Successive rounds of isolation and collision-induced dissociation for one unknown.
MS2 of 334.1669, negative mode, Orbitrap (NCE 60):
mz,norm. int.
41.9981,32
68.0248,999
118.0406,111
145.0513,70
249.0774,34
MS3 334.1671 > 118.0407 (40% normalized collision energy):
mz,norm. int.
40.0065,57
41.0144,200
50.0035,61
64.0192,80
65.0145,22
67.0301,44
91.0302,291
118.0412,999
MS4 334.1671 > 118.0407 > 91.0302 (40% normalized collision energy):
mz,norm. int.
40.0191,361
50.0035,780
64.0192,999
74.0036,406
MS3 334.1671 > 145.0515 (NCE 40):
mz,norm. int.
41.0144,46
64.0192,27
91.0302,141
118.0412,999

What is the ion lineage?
C19H20N5O- -(C12H15NO)-> C7H5N4-
adduct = [M-H]-
formula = C19H21N5O
smiles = c1cccc(C(NC(=O)c2ccnc(-n3cncn3)c2)C(C)(C)C)c1
